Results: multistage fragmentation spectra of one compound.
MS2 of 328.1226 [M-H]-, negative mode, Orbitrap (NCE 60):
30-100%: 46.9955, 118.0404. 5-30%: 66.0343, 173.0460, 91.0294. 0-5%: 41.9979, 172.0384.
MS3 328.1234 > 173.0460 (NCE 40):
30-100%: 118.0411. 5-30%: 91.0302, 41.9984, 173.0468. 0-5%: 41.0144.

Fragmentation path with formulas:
C16H18N5OS- -(C8H13NS)-> C8H5N4O-
Q: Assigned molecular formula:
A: C16H19N5OS
Q: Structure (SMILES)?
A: CSCCC(C(=O)NCc1nnc2ccccn12)n1cccc1
Q: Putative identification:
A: 4-(methylsulfanyl)-2-(1H-pyrrol-1-yl)-N-([1,2,4]triazolo[4,3-a]pyridin-3-ylmethyl)butanamide
